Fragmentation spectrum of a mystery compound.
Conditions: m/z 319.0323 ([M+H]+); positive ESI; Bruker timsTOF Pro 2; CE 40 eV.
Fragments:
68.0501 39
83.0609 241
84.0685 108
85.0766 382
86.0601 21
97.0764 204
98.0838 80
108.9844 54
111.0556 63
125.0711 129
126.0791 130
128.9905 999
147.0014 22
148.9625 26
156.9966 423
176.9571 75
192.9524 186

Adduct [M+H]+ -> M = 319.0323 - 1.0073 = 318.0250 Da
Of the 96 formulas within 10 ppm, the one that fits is C12H12ClFN2O3S (+2.8 ppm, RDBE 7).
My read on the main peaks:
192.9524 C6H3ClFO2S+, loss of C6H10N2O
128.9905 C6H3ClF+, loss of C6H10N2O3S
126.0791 C6H10N2O+, loss of C6H3ClFO2S
125.0711 C6H9N2O+, loss of C6H4ClFO2S
97.0764 C5H9N2+, loss of C7H4ClFO3S
85.0766 C4H9N2+, loss of C8H4ClFO3S
83.0609 C4H7N2+, loss of C8H6ClFO3S
Bond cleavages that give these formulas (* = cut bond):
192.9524 *S(=O)(=O)c1ccc(F)c(Cl)c1
128.9905 *c1ccc(F)c(Cl)c1
126.0791 *Cc1nc(CCC)no1
125.0711 *Cc1nc(CCC)no1
Spectrum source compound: c1cc(F)c(Cl)cc1S(=O)(=O)Cc1nc(CCC)no1, C12H12ClFN2O3S.
